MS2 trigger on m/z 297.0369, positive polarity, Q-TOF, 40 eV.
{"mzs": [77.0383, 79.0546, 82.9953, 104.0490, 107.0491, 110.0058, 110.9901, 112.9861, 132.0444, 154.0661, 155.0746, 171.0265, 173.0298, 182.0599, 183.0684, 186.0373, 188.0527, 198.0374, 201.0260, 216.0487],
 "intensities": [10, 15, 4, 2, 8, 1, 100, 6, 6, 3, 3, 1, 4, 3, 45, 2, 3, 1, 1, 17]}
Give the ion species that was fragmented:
[M+H]+
What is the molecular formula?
C12H12N2O3S2
Precursor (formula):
C12H13N2O3S2+
Main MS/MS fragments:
216.0487 C12H10NOS+, 132.0444 C8H6NO+, 110.9901 C5H3OS+, 82.9953 C4H3S+, 77.0383 C6H5+
What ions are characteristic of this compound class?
77.0383 = phenyl
Which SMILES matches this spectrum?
Cc1ccc(NC(=O)c2ccsc2)cc1S(N)(=O)=O
Name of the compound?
N-(4-methyl-3-sulfamoylphenyl)thiophene-3-carboxamide
